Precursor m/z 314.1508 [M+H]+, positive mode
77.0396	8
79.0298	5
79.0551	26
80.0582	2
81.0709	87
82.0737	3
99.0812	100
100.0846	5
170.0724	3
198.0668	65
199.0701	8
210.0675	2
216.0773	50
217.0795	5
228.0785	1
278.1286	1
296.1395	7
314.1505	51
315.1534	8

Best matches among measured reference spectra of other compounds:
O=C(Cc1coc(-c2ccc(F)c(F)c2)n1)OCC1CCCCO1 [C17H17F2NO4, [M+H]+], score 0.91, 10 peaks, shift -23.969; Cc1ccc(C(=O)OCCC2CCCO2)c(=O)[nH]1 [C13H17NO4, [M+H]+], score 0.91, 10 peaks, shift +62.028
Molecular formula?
C17H19N3O3
What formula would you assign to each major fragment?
216.0773 C11H10N3O2+, 198.0668 C11H8N3O+, 99.0812 C6H11O+, 81.0709 C6H9+, 79.0551 C6H7+
Neutral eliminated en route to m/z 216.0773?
C6H10O
Are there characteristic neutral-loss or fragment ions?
77.0396 = phenyl
What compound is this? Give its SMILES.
c1cncc(C(=O)Nc2ccccc2OCC2CCCCO2)n1
MS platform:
Bruker timsTOF Pro 2
Which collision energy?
stepped 20/40/60 eV
CCS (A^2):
171.0
